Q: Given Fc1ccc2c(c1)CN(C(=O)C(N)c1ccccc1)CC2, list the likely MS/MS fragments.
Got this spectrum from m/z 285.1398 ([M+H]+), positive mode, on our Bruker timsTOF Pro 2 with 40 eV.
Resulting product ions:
240.1189,93.6%
152.0878,10.0%
150.0720,100.0%
148.0569,7.7%
137.0768,2.5%
135.0611,13.6%
135.0487,7.9%
133.0459,6.6%
123.0614,16.6%
118.0661,8.9%
117.0581,2.4%
115.0551,5.1%
106.0663,51.7%
103.0555,2.0%
91.0552,31.9%
79.0554,10.1%
